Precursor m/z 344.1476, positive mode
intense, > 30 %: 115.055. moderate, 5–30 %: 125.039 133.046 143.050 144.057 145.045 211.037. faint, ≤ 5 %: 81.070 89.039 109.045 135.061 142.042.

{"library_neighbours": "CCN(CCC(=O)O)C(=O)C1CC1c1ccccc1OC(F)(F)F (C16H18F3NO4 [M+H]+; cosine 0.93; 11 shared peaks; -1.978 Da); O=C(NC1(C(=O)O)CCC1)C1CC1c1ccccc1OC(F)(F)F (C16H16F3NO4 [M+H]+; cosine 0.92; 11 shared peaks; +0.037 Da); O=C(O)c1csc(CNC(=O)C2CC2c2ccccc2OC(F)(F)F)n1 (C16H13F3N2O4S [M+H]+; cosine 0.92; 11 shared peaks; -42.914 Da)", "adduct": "[M+H]+", "formula": "C17H20F3NO3", "fragments": "211.037 C11H6F3O+, 144.057 C10H8O+, 142.042 C10H6O+, 125.039 C10H5+, 115.055 C9H7+, 81.070 C6H9+", "smiles": "O=C(NCC1CCCCO1)C1CC1c1ccccc1OC(F)(F)F", "instrument": "Bruker timsTOF Pro 2", "collision_energy": "60 eV", "ccs": "171.8"}
